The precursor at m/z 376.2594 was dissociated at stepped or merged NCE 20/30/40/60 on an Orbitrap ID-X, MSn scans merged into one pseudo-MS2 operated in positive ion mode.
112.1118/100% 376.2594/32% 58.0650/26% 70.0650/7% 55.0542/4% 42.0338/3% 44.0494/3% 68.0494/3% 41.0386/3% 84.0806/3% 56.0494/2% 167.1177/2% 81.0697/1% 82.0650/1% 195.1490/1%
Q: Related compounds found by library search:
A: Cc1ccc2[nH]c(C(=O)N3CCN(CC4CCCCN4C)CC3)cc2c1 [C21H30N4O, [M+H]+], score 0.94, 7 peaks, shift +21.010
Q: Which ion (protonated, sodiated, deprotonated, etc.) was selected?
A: [M+H]+
Q: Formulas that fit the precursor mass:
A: C21H33N3O3 (-0.2 ppm), C19H35F2N3S (+0.4 ppm), C14H33N9OS (-2.0 ppm), C18H34FN3O4 (-3.2 ppm); 11 CHNOPSFCl formulas within 5 ppm
Q: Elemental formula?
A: C21H33N3O3
Q: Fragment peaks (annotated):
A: 112.1118 C7H14N+; 70.0650 C4H8N+; 58.0650 C3H8N+; 55.0542 C4H7+; 42.0338 C2H4N+
Q: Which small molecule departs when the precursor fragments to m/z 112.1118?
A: C14H20N2O3
Q: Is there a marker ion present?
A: 84.0806 = tetrahydropyridinium (piperidine type)
Q: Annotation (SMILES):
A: COc1ccc(OC)c(CC(=O)N2CCN(CC3CCCCN3C)CC2)c1
